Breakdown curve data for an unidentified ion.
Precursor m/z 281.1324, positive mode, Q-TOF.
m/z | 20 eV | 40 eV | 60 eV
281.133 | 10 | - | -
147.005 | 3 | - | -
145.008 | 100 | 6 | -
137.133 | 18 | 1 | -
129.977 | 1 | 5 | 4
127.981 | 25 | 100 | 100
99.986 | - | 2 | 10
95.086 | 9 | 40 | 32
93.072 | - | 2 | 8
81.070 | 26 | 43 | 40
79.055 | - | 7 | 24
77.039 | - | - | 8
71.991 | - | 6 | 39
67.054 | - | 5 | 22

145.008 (C4H5N2O2S+) dominates at low energy and 127.981 (C4H2NO2S+) at high energy.
Precursor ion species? [M+H]+
Which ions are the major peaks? 145.008 C4H5N2O2S+, 137.133 C10H17+, 127.981 C4H2NO2S+, 95.086 C7H11+, 81.070 C6H9+, 79.055 C6H7+, 71.991 C2H2NS+, 67.054 C5H7+
Provide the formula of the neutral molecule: C14H20N2O2S
Annotated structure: C1(NC(=O)c2csc(=O)[nH]2)CCCCC12CCCC2
